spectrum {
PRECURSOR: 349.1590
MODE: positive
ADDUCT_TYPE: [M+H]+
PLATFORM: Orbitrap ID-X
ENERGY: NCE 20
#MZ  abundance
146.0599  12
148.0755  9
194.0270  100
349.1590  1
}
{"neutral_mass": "348.1508", "formula": "C18H24N2O3S", "fragments": "194.0270 C9H8NO2S+", "groups": "amide; sulfonamide; benzene ring; indole", "smiles": "Cn1cc(S(=O)(=O)NC(=O)CCCC2CCCC2)c2ccccc21"}
